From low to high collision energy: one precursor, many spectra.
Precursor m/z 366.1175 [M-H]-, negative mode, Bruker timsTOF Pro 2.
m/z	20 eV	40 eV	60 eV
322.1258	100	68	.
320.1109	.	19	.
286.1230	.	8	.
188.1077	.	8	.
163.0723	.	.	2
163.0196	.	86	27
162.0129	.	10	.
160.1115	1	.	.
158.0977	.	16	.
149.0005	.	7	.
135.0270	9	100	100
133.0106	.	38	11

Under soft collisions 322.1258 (C20H20NOS-) leads; under hard collisions 135.0270 (C8H7S-) leads.
1. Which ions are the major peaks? 322.1258 C20H20NOS-, 320.1109 C20H18NOS-, 158.0977 C11H12N-, 135.0270 C8H7S-, 133.0106 C8H5S-
2. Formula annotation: C21H21NO3S
3. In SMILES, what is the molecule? c1(C2(C(=O)O)CCN(C(=O)C3CSc4ccccc43)CC2)ccccc1
